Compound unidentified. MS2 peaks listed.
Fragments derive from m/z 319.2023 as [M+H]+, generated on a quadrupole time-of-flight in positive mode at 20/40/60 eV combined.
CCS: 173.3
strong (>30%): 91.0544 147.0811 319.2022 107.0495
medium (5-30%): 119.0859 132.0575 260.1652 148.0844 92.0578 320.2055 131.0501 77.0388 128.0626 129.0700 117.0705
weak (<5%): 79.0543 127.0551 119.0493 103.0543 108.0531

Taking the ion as [M+H]+, the neutral mass is 319.2023 - 1.0073 = 318.1950 Da.
Of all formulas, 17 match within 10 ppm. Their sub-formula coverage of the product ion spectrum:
C18H26N2O3 +2.1 ppm, 98%
C12H27N6O2P +5.4 ppm, 63%
C11H23FN8O2 +7.0 ppm, 65%
Consensus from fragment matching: C18H26N2O3 (+2.1 ppm error, RDBE 7).
How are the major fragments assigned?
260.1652 C16H22NO2+, loss of C2H5NO
147.0811 C10H11O+, loss of C8H16N2O2
132.0575 C9H8O+, loss of C9H19N2O2
131.0501 C9H7O+, loss of C9H20N2O2
119.0859 C9H11+, loss of C9H16N2O3
107.0495 C7H7O+, loss of C11H20N2O2
91.0544 C7H7+, loss of C11H20N2O3; benzyl/tropylium
Substructure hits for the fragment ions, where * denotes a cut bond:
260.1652 *C1(COC)CCCN1Cc1ccccc1OC1CC1
147.0811 *Cc1ccccc1OC1CC1
132.0575 *c1ccccc1OC1CC1
131.0501 *c1ccccc1OC1CC1
On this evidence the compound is 1-[(2-cyclopropoxyphenyl)methyl]-2-(methoxymethyl)-N-methylpyrrolidine-2-carboxamide (C18H26N2O3), SMILES CNC(=O)C1(COC)CCCN1Cc1ccccc1OC1CC1.
